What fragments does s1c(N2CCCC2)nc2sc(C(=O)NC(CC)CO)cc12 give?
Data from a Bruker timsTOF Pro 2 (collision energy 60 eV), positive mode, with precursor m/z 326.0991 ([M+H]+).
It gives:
abundant [over 30%]	141.979 [C5H4NS2+], 114.968, 168.989 [C6H5N2S2+], 114.038, 211.995 [C7H6N3OS2+], 182.969 [C6H3N2OS2+], 184.984 [C6H5N2OS2+], 167.958 [C6H2NOS2+]
less abundant [5 to 30%]	210.028, 167.981 [C6H4N2S2+], 154.977, 208.984 [C8H5N2OS2+]
CCS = 183.9
